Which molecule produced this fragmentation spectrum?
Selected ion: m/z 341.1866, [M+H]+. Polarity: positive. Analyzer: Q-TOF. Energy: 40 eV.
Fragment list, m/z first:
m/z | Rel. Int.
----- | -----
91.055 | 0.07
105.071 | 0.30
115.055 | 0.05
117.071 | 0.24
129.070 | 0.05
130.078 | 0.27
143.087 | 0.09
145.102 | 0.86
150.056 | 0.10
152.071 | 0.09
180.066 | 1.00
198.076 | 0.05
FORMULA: C20H24N2O3
SMILES: Cc1ccccc1C1CCCN1C(=O)c1coc(C2CCOCC2)n1
